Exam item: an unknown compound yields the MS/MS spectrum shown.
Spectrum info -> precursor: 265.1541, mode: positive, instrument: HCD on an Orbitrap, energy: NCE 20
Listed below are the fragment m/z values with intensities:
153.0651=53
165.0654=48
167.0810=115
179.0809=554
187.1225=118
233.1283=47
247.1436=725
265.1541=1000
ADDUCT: [M+H]+
FORMULA: C14H20N2O3
SMILES: COC(=O)c1cccc(N(C)CC2CCCC2O)n1
NAME: methyl 6-{[(2-hydroxycyclopentyl)methyl](methyl)amino}pyridine-2-carboxylate
